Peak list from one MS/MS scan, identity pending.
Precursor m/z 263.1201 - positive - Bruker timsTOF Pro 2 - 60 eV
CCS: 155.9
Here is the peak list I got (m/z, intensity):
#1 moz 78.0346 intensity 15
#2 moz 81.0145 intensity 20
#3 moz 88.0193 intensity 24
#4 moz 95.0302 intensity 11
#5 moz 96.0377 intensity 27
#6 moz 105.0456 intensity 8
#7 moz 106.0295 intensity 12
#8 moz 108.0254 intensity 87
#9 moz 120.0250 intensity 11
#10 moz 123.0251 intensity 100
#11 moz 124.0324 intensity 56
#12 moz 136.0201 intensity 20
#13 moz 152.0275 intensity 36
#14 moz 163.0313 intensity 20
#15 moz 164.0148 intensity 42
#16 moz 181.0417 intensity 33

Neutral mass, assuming [M+H]+: 263.1201 - 1.0073 = 262.1128 Da.
Within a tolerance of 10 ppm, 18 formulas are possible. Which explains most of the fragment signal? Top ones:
C7H15FN8S +1.5 ppm, 53%
C14H15FN2O2 +4.1 ppm, 100%
C9H16ClFN6 +7.3 ppm, 68%
C7H12F2N8O +10.0 ppm, 73%
Note: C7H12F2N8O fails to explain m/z 181.0417, but C14H15FN2O2 accounts for it as C8H6FN2O2+.
Formula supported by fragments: C14H15FN2O2, +4.1 ppm, RDBE 8.
Fragment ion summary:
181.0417 C8H6FN2O2+, loss of C6H10
164.0148 C8H3FNO2+, loss of C6H13N
163.0313 C8H4FN2O+, loss of C6H12O
Likely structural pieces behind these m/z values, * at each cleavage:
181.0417 *n1ncc2c(O)ccc(F)c2c1=O
163.0313 *c1ccc(F)c2c(=O)n(*)ncc12
The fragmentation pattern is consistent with Fc1ccc(O)c2cnn(C3CCCCC3)c(=O)c12, formula C14H15FN2O2.
